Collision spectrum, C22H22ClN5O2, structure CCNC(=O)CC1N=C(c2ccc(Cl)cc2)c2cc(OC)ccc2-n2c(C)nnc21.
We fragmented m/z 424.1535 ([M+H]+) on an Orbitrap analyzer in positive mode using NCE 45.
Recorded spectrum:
270.0679 = 20 "C16H13ClNO+", 285.0791 = 28 "C16H14ClN2O+", 310.0743 = 38 "C17H13ClN3O+", 311.0821 = 17, 337.0849 = 100 "C18H14ClN4O+", 338.0926 = 25, 351.0976 = 13, 379.0952 = 15 "C20H16ClN4O2+"
